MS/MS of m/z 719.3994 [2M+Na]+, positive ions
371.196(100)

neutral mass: 348.2049
formula: C19H28N2O4
precursor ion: C38H56N4NaO8+
instrument: Bruker timsTOF Pro 2
collision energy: stepped 20/40/60 eV
ccs: 257.6
